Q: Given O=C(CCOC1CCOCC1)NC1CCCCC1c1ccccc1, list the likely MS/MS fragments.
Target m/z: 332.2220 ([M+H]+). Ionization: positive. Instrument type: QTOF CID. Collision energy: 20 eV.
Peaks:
m/z = 81.070, y = 2, id = C6H9+
m/z = 85.065, y = 3, id = C5H9O+
m/z = 90.055, y = 5, id = C3H8NO2+
m/z = 91.054, y = 6, id = C7H7+
m/z = 102.055, y = 6, id = C4H8NO2+
m/z = 159.117, y = 23, id = C12H15+
m/z = 176.144, y = 9, id = C12H18N+
m/z = 230.154, y = 6, id = C15H20NO+
m/z = 248.165, y = 100, id = C15H22NO2+
m/z = 260.165, y = 82, id = C16H22NO2+
m/z = 332.223, y = 59, id = C20H30NO3+
Ion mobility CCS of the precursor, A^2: 183.2
